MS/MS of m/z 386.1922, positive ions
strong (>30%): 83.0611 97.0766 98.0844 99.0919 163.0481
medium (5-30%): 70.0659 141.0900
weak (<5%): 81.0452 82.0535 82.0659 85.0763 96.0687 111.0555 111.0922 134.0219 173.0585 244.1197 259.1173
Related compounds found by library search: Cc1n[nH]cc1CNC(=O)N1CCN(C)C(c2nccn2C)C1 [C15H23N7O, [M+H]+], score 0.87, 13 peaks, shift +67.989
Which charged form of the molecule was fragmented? [M+H]+
What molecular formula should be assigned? C16H22F3N7O
Fragment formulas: 163.0481 C6H6F3N2+; 99.0919 C5H11N2+; 98.0844 C5H10N2+; 97.0766 C5H9N2+; 83.0611 C4H7N2+
What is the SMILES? CN1CCN(C(=O)NCc2cn(C)nc2C(F)(F)F)CC1c1nccn1C
MS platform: Bruker timsTOF Pro 2
Collision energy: 60 eV
CCS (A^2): 181.5
